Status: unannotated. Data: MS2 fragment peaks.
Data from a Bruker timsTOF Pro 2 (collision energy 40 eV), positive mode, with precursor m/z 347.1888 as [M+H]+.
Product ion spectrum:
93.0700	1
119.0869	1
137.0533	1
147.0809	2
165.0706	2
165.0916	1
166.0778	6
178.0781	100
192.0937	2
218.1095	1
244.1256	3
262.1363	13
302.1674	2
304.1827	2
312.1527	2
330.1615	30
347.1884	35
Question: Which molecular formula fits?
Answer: C18H23FN4O2
Question: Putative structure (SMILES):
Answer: Cn1c(N2CCC(C3OCCC3C(N)=O)CC2)nc2c(F)cccc21
